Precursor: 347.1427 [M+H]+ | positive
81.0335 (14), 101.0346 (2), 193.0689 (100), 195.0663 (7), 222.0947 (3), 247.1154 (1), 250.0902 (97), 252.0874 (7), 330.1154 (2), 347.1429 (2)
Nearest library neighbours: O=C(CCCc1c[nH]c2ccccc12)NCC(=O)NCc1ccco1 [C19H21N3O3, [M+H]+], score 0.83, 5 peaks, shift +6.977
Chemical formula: C18H22N2O3S
Write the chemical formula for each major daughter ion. 250.0902 C13H16NO2S+; 222.0947 C12H16NOS+; 193.0689 C11H13OS+; 81.0335 C5H5O+
Equivalents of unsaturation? 9
Compound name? 2-({4H,5H,6H,7H,8H,9H-cycloocta[b]thiophen-2-yl}formamido)-N-[(furan-2-yl)methyl]acetamide
What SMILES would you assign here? O=C(CNC(=O)c1cc2c(s1)CCCCCC2)NCc1ccco1
Which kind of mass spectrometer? Bruker timsTOF Pro 2
CE: 20 eV
Collision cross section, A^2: 191.1
